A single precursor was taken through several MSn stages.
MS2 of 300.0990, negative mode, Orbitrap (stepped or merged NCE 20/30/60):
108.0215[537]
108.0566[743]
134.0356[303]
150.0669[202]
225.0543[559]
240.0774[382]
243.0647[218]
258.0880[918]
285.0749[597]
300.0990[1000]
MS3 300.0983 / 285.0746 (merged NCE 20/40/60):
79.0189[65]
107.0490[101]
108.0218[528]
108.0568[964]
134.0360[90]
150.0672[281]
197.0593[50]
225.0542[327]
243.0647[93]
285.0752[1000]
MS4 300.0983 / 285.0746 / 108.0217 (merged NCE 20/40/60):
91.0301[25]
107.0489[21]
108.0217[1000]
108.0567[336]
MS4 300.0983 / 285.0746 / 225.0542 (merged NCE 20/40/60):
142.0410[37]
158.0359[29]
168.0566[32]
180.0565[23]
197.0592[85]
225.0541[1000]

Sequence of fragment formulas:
C15H14N3O4-, minus CH3 gives C14H11N3O4-, minus C2H4O2 gives C12H7N3O2-
- What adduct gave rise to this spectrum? [M-H]-
- What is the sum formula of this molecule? C15H15N3O4
- Any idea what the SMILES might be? COc1ccc(Oc2ncccc2NC(C)=O)c(C(N)=O)c1
